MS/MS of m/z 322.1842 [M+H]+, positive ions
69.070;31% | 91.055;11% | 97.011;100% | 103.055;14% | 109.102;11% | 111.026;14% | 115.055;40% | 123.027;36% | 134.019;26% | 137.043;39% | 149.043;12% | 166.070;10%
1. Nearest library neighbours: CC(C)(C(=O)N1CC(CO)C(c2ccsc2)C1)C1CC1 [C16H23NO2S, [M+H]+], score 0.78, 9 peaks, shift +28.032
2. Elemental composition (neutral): C18H27NO2S
3. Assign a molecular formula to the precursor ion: C18H28NO2S+
4. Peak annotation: 137.043 C8H9S+; 123.027 C7H7S+; 97.011 C5H5S+
5. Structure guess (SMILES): CC1(C)CCCC(C(=O)N2CC(CO)C(c3ccsc3)C2)C1
6. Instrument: Bruker timsTOF Pro 2
7. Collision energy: 60 eV
8. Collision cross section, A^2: 182.2
